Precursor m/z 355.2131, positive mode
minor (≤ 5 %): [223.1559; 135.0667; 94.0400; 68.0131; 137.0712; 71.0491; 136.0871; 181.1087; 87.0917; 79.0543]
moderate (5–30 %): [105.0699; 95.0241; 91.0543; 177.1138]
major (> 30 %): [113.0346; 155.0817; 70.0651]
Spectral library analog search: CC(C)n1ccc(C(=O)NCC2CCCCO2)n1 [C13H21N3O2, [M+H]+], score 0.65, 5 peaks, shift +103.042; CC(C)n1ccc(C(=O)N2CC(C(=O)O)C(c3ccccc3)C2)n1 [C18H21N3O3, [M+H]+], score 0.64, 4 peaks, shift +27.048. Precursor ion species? [M+H]+. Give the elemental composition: C20H26N4O2. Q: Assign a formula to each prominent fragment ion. 223.1559 C11H19N4O+; 177.1138 C9H13N4+; 155.0817 C7H11N2O2+; 105.0699 C8H9+; 95.0241 C4H3N2O+; 91.0543 C7H7+; 70.0651 C4H8N+. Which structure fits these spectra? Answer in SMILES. CC(C)n1cnc(C(=O)NC2CCN(C(=O)CCc3ccccc3)C2)c1. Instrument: Orbitrap ID-X. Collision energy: 60% (normalized).
